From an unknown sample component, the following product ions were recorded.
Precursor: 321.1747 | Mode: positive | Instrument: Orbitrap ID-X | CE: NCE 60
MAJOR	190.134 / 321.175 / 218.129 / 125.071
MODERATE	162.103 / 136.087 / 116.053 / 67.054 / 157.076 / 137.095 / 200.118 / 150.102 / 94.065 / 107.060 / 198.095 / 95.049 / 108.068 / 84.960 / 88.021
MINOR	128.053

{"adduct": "[M+H]+", "neutral_mass": "320.1671", "precursor_ion": "C16H25N4OS+", "fragments": "218.129 C12H16N3O+; 190.134 C11H16N3+; 125.071 C6H9N2O+", "formula": "C16H24N4OS", "rdbe": "7", "groups": "amide, aniline nitrogen, thioether, piperidine, pyrimidine", "name": "4-[1-(2,6-dimethylpyrimidin-4-yl)piperidine-3-carbonyl]thiomorpholine", "smiles": "n1c(N2CCCC(C(=O)N3CCSCC3)C2)cc(C)nc1C"}
